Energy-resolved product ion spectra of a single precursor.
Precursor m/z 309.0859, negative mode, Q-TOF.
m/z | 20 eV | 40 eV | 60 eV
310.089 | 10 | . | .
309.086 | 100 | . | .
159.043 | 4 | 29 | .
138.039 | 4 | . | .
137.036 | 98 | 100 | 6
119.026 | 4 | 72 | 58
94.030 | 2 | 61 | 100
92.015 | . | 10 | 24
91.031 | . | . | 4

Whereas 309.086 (C15H12F3N2O2-) is the most intense fragment under gentle conditions, 94.030 (C5H4NO-) prevails under harsh ones.
ADDUCT: [M-H]-
FORMULA: C15H13F3N2O2
SMILES: O=C(NCCc1ccc(C(F)(F)F)cc1)c1cccnc1O
